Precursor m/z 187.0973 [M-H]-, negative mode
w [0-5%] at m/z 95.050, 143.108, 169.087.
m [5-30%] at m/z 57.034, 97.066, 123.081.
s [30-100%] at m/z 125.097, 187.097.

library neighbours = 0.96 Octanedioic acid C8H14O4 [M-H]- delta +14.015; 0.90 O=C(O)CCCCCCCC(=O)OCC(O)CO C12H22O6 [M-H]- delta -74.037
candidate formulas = C9H16O4 (-1.5 ppm)
formula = C9H16O4
fragments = 125.097 C8H13O-, 123.081 C8H11O-, 97.066 C6H9O-, 57.034 C3H5O-
class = Fatty acids and conjugates
np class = Fatty acids; Fatty Acids and Conjugates; Dicarboxylic acids
smiles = O=C(O)CCCCCCCC(=O)O
name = azelaic acid
reported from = Homo sapiens, Fritillaria monantha, among others
instrument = Orbitrap ID-X
collision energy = NCE 20/30/60 merged
